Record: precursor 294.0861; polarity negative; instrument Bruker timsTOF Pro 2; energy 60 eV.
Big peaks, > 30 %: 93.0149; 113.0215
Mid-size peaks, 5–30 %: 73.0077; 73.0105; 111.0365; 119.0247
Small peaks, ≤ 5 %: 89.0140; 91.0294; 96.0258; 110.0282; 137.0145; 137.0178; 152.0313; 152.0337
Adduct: [M-H]-
Formula: C14H12F3N3O
Smiles: CN(Cc1ccc(F)c(F)c1)C(=O)Nc1ccncc1F
